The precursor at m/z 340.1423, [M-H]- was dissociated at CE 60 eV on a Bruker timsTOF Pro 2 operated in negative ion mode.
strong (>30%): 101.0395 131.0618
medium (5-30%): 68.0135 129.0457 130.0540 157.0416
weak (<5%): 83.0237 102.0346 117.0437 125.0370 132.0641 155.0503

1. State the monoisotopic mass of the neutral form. 341.1488
2. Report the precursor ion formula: C17H18N5O3-
3. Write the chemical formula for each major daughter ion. 157.0416 C9H5N2O-; 131.0618 C8H7N2-; 130.0540 C8H6N2-
4. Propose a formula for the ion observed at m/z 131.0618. C8H7N2-
5. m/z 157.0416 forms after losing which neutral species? C8H13N3O2
6. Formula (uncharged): C17H19N5O3
7. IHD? 11
8. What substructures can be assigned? amide; benzene ring; morpholine; pyrazole
9. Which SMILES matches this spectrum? Cc1nnc(C2CN(C(=O)Cc3n[nH]c4ccccc34)CC(C)O2)o1
10. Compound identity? 2-(1H-indazol-3-yl)-1-[(2R,6R)-2-methyl-6-(5-methyl-1,3,4-oxadiazol-2-yl)morpholin-4-yl]ethan-1-one
